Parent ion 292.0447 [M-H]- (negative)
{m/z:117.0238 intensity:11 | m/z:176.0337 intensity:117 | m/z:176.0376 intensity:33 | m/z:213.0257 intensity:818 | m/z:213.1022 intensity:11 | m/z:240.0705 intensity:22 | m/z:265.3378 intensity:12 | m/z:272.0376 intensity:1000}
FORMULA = C14H12FNO3S
PRECURSOR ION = C14H11FNO3S-
NEUTRAL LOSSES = FH (hydrogen fluoride) to 272.0376
RDBE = 9
SMILES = COC(=O)c1ccc(F)c(NC(=O)Cc2cccs2)c1
INSTRUMENT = Bruker timsTOF Pro 2
COLLISION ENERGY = stepped 20/40/60 eV
CCS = 168.8
